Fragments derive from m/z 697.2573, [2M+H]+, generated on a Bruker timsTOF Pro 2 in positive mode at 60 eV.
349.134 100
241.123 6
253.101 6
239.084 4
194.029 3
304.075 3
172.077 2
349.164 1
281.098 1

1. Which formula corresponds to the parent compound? C16H20N4O3S
2. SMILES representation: O=S(=O)(c1cccc2c1CCN(C(=O)Cn1ccnc1)C2)N(C)C
